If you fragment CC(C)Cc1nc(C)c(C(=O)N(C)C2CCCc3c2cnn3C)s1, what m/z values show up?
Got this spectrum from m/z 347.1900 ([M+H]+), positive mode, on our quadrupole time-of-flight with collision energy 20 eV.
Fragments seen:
135.0924 | 126; 213.1059 | 999; 215.1027 | 51; 347.1901 | 429
CCS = 188.9
